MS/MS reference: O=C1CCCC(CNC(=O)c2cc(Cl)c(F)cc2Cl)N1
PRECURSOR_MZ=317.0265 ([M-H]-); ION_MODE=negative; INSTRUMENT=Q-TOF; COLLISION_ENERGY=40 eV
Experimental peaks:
above 30% of base peak: 153.0658 [C7H9N2O2-],162.9518 [C6H2Cl2F-]. 5-30%: 96.0437 [C5H6NO-],125.0724 [C6H9N2O-]. below 5%: 153.0723.
Ion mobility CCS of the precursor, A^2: 170.7
